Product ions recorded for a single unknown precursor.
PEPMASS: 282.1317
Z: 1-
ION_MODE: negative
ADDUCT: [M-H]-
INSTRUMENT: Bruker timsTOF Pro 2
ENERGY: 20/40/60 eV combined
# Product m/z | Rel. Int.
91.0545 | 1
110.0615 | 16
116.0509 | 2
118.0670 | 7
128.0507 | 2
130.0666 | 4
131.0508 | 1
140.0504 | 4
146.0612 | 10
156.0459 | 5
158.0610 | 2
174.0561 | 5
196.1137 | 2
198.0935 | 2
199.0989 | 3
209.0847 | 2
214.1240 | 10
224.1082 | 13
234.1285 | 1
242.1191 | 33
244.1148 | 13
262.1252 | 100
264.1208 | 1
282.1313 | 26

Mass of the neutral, [M-H]- basis: 282.1317 + 1.0073 = 283.1390 Da
Got 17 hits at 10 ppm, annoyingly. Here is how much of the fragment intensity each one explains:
C8H19F2N7S -0.3 ppm, 60%
C15H19F2NO2 +2.1 ppm, 65%
C18H18FNO +6.1 ppm, 36%
Result: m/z 264.1208 explained (C15H16F2NO-, C15H19F2NO2); not explained (C8H19F2N7S).
C15H19F2NO2 accounts for the largest share of fragment intensity and is selected (+2.1 ppm, RDBE 6).
Consistent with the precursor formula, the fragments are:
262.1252 C15H17FNO2-, loss of hydrogen fluoride (FH)
244.1148 C15H15FNO-, loss of FH3O
242.1191 C15H16NO2-, loss of F2H2
224.1082 C15H14NO-, loss of F2H4O
214.1240 C14H16NO-, loss of CH2F2O
146.0612 C9H8NO-, loss of C6H10F2O
110.0615 C6H8NO-, loss of C9H10F2O
Record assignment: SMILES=CC(C)(CC(F)F)C(=O)NC1c2ccccc2CC1O; formula=C15H19F2NO2
